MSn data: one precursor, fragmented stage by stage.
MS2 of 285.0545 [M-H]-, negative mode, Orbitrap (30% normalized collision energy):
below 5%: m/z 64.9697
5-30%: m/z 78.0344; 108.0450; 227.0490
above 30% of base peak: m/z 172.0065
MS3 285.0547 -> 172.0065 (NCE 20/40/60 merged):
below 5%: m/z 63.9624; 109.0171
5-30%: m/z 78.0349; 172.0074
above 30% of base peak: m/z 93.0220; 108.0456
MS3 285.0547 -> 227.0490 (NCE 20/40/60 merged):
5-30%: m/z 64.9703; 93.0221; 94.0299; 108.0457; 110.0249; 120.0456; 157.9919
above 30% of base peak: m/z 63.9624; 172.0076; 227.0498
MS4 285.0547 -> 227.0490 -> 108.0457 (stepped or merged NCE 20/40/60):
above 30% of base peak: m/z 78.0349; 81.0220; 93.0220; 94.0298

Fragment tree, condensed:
C11H13N2O5S- -(C5H7NO2)-> C6H6NO3S-
C11H13N2O5S- -(C2H2O2)-> C9H11N2O3S- -(C3H5NO2S)-> C6H6NO-
- MolecularFormula: C11H14N2O5S
- Predicted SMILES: C=CCN(CC(=O)O)S(=O)(=O)c1cncc(OC)c1
